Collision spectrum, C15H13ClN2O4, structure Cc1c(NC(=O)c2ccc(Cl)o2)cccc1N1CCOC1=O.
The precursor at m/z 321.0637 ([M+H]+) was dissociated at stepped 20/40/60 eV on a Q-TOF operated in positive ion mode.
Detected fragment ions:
strong (>30%): 128.974 [C5H2ClO2+] 219.077 [C11H11N2O3+] 321.064 [C15H14ClN2O4+]
medium (5-30%): 72.984 [C3H2Cl+] 117.058 [C8H7N+] 130.066 [C9H8N+] 132.071
